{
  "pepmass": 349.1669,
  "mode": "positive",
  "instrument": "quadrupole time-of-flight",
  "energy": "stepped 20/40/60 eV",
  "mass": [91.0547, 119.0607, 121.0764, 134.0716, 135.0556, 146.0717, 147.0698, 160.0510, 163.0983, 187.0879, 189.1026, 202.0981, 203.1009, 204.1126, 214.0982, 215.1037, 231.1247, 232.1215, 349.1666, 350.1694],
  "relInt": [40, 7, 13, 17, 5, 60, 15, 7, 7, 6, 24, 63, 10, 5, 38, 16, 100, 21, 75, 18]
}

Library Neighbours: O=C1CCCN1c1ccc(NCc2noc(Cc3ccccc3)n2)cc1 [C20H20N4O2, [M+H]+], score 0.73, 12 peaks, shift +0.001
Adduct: [M+H]+
Formula: C20H20N4O2
Fragments: 231.1247 C12H15N4O+, 146.0717 C8H8N3+, 91.0547 C7H7+
Diagnostic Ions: 91.0547 = benzyl/tropylium
Smiles: c1cc(NCc2noc(Cc3ccccc3)n2)ccc1NC(=O)C1CC1
